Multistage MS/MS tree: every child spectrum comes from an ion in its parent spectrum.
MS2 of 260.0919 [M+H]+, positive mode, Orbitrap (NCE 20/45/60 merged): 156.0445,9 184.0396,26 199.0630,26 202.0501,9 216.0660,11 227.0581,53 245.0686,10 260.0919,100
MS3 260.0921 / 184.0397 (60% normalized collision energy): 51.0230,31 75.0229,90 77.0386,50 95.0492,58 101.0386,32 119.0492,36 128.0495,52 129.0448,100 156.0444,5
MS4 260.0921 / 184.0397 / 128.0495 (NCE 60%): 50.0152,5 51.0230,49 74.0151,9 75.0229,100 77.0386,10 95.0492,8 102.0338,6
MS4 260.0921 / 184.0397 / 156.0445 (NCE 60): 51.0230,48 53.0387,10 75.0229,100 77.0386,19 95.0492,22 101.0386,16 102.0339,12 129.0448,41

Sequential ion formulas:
C14H14NO4+, minus C3H8O2 gives C11H6NO2+, minus C2O2 gives C9H6N+
C14H14NO4+, minus C3H8O2 gives C11H6NO2+, minus CO gives C10H6NO+
Q: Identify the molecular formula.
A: C14H13NO4
Q: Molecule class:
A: Organoheterocyclic compounds > Quinolines and derivatives > Furanoquinolines
Q: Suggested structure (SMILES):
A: COc1ccc2c(OC)c3ccoc3nc2c1OC
Q: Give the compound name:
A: Skimmianine
